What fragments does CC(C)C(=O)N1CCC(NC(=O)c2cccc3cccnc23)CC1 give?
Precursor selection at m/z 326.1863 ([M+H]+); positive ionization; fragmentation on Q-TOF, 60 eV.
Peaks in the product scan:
{77.0389(4) | 84.0812(4) | 101.0390(12) | 128.0500(100) | 155.0605(2) | 156.0451(42)}
CCS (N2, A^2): 176.6
